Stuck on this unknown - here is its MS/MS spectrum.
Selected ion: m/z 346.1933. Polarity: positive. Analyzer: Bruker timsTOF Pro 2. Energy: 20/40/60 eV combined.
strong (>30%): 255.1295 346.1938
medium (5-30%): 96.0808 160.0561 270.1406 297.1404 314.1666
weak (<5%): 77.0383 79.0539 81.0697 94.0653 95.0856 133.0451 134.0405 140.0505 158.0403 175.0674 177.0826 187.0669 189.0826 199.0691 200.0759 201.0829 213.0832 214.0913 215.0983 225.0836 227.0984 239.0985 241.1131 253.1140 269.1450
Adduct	[M+H]+
Neutral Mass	345.1853
Formula	C19H24FN3O2
Smiles	COCc1cc(N2CCCC(CCC(N)=O)C2)c2cc(F)ccc2n1
